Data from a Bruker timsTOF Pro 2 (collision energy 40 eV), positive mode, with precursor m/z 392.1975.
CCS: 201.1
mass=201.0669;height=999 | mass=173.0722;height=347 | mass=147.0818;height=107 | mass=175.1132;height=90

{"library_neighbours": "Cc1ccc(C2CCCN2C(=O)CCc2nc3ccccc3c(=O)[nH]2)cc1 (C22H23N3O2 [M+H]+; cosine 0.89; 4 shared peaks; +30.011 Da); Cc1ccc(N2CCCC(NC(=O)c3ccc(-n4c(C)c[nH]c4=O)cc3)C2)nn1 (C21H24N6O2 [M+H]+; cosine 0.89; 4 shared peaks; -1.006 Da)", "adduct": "[M+H]+", "formula": "C23H25N3O3", "precursor_ion": "C23H26N3O3+", "rdbe": "13", "smiles": "CCOc1ccc(C2CCCN2C(=O)CCc2nc3ccccc3c(=O)[nH]2)cc1"}
